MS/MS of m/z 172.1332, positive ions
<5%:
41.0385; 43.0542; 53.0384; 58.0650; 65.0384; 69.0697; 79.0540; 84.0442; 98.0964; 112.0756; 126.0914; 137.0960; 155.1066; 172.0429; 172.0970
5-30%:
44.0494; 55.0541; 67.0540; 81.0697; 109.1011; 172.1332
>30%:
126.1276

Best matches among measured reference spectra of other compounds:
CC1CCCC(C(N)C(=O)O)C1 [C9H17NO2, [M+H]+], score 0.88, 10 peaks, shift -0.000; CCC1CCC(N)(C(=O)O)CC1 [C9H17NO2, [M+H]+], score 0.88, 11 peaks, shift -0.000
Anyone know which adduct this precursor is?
[M+H]+
Neutral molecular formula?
C9H17NO2
Assigned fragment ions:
126.1276 C8H16N+; 109.1011 C8H13+; 81.0697 C6H9+; 67.0540 C5H7+; 44.0494 C2H6N+
Putative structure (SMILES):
CC(N)(C(=O)O)C1CCCCC1
Which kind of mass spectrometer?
Orbitrap ID-X, MSn scans merged into one pseudo-MS2
Energy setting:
stepped or merged NCE 20/30/40/60
